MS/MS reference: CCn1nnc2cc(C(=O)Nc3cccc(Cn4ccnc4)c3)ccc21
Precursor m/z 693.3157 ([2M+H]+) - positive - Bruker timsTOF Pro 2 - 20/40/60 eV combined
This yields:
(132.0436,6) <C8H6NO+>
(223.0838,2)
(279.1248,24) <C16H15N4O+>
(347.1628,100) <C19H19N6O+>
CCS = 256.1
